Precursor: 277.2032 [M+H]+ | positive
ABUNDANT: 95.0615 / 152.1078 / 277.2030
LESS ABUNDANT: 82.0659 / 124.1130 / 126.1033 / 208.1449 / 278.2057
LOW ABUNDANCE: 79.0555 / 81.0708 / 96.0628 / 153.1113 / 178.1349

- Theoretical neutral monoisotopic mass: 276.1950
- From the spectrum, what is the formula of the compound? C15H24N4O
- Key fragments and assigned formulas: 152.1078 C9H14NO+, 126.1033 C6H12N3+, 95.0615 C5H7N2+
- Deduced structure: CN(Cc1nccn1C)C(=O)C1CCCNC1C1CC1
- Which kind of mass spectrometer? Bruker timsTOF Pro 2
- Which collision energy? 20/40/60 eV combined
- CCS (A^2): 264.2
